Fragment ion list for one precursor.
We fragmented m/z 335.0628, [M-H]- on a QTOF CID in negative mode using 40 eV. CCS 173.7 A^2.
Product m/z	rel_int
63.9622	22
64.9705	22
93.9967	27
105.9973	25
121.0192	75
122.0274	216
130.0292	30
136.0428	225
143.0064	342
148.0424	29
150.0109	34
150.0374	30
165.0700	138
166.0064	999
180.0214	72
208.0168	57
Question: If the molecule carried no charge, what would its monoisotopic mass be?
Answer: 336.0711
Question: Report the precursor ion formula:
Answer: C13H17ClFN2O3S-
Question: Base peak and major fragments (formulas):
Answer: 166.0064 C8H5ClNO-, 165.0700 C5H13N2O2S-, 143.0064 C7H5ClF-, 136.0428 C4H10NO2S-, 122.0274 C3H8NO2S-
Question: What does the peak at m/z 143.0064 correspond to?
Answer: C7H5ClF-
Question: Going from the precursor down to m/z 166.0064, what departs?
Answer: C5H12FNO2S
Question: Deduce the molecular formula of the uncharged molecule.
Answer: C13H18ClFN2O3S
Question: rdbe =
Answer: 5
Question: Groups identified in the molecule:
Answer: amide; sulfonamide; benzene ring; aryl fluoride; aryl chloride
Question: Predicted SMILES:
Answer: CC(C)NS(=O)(=O)CCNC(=O)Cc1c(F)cccc1Cl
